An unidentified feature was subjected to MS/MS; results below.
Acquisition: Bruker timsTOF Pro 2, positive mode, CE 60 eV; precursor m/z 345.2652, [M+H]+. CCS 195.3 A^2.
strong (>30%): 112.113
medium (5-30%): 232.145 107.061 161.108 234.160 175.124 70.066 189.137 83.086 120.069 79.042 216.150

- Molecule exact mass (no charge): 344.2576
- Formula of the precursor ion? C20H33N4O+
- Main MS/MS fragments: 234.160 C13H20N3O+, 232.145 C13H18N3O+, 189.137 C12H17N2+, 175.124 C11H15N2+, 161.108 C10H13N2+, 112.113 C7H14N+, 107.061 C6H7N2+, 70.066 C4H8N+
- Any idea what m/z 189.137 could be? C12H17N2+
- Neutral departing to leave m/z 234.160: C7H13N
- Notable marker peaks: 70.066 = pyrrolinium (proline/pyrrolidine immonium)
- Formula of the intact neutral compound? C20H32N4O
- Total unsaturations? 7
- Substructures: amide, tertiary amine, pyridine, piperidine, pyrrolidine
- What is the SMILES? N1(c2ccncc2)CCC(CCNC(=O)CN2CCC(C)(C)C2)CC1
